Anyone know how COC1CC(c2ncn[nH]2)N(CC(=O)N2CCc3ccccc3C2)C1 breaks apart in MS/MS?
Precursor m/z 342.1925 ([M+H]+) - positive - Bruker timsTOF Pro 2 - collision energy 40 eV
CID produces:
[80.050,3] = C5H6N+
[86.060,24] = C4H8NO+
[96.056,4] = C4H6N3+
[112.076,3] = C6H10NO+
[114.092,2] = C6H12NO+
[120.056,6] = C6H6N3+
[122.072,3] = C6H8N3+
[149.083,8] = C7H9N4+
[181.109,100] = C8H13N4O+
CCS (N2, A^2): 183.8
